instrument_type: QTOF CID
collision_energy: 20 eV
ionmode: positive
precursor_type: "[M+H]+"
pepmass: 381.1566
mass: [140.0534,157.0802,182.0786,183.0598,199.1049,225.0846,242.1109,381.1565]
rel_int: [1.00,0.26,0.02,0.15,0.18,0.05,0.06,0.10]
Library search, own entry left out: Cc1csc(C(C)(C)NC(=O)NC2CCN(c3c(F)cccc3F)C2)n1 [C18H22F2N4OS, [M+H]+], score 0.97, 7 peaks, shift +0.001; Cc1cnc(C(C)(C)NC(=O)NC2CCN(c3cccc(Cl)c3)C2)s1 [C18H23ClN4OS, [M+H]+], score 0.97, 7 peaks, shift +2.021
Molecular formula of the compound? C18H22F2N4OS
Main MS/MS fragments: 242.1109 C11H14F2N3O+, 199.1049 C10H13F2N2+, 140.0534 C7H10NS+
Putative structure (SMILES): c1ccc(F)c(N2CCC(NC(=O)NC(C)(C)c3ncc(C)s3)C2)c1F
Common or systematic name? 1-[1-(2,6-difluorophenyl)pyrrolidin-3-yl]-3-[2-(5-methyl-1,3-thiazol-2-yl)propan-2-yl]urea
